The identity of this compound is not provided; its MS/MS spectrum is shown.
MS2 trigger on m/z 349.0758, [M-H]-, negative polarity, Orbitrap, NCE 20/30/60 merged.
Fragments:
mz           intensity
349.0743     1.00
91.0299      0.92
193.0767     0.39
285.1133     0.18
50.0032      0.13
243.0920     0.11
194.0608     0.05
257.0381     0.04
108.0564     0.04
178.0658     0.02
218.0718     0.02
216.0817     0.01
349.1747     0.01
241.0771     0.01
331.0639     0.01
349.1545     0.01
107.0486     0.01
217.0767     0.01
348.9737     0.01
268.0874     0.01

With [M-H]- as the ion type, we get M = 349.0758 + 1.0073 = 350.0831.
57 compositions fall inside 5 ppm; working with C18H14N4O2S (-1.9 ppm; RDBE 14).
Fragments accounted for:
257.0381 C13H9N2O2S-, loss of C5H4N2
108.0564 C5H6N3-, loss of C13H7NO2S
91.0299 C5H3N2-, loss of C13H10N2O2S
Substructures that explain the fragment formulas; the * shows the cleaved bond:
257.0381 *NS(=O)(=O)c1ccc(-c2ccc(C#N)cc2)cc1
108.0564 *Nc1cccc(N)n1
91.0299 *c1cccc(N)n1
Structure: N#Cc1ccc(-c2ccc(S(=O)(=O)Nc3cccc(N)n3)cc2)cc1 (C18H14N4O2S).
